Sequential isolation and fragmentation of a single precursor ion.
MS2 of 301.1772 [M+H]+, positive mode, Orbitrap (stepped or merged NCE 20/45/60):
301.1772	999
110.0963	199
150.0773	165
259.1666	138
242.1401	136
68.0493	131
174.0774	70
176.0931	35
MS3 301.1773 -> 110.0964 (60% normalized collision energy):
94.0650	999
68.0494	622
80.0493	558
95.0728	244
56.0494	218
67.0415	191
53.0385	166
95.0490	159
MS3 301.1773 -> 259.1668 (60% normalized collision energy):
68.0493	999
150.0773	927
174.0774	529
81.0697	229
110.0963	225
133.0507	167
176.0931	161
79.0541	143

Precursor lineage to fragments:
C15H21N6O+ -(C8H9N5O)-> C7H12N+
C15H21N6O+ -(C2H2O)-> C13H19N6+
Deduce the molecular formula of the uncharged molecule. C15H20N6O
Top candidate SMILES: C1(C)CC2CN(C(C)=O)CC2N1c1ncnc2ncn(C)c12
